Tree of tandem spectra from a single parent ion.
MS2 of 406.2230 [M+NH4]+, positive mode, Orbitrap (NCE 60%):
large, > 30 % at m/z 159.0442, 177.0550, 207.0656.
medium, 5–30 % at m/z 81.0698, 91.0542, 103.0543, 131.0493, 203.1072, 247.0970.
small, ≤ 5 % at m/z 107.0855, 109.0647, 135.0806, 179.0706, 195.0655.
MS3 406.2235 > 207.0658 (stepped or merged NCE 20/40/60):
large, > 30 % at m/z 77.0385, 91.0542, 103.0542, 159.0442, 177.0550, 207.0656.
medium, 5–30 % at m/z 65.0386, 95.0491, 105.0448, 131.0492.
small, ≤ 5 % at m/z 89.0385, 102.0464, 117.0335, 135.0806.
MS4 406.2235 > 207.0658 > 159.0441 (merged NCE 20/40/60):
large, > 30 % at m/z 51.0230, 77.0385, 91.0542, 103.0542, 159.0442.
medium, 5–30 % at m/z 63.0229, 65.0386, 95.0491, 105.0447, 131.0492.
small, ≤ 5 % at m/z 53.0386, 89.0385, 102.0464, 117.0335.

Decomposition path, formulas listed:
C22H32NO6+ -(C11H21NO2)-> C11H11O4+ -(CH4O2)-> C10H7O2+
Formula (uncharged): C22H28O6
Give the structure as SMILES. COc1c(C)c2c(c(O)c1CC=C(C)CCC=C(C)CCC(=O)O)C(=O)OC2
Putative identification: Mycophenolic acid IV
